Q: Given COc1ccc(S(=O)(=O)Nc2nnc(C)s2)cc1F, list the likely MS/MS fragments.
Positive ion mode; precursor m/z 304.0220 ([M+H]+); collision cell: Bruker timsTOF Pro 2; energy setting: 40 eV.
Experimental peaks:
[125.0405, 100] [141.0353, 84] [95.0302, 68]
[110.0170, 34] [97.0458, 26] [77.0394, 25]
[153.0472, 18] [189.0020, 13]
